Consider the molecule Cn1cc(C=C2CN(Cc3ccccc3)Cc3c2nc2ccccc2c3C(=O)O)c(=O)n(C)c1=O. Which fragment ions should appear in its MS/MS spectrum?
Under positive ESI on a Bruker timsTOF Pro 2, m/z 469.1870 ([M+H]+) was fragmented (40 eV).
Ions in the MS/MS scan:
HIGH: 91.054 [C7H7+] 153.066 412.165 243.113 318.124 [C19H16N3O2+] 377.124 [C20H17N4O4+]
MID: 181.076 [C12H9N2+] 320.122 225.066 [C13H9N2O2+] 261.103 [C17H13N2O+] 329.128 [C21H17N2O2+] 362.114 [C20H16N3O4+] 469.187 [C27H25N4O4+] 378.130 96.045 305.097
